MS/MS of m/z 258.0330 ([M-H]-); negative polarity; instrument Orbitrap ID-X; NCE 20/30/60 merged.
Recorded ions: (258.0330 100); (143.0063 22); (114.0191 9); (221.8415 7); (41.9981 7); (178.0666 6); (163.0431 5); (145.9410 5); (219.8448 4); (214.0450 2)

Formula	C11H11ClFNO3
Smiles	Cc1cc(C(=O)NC(C)C(=O)O)c(Cl)cc1F
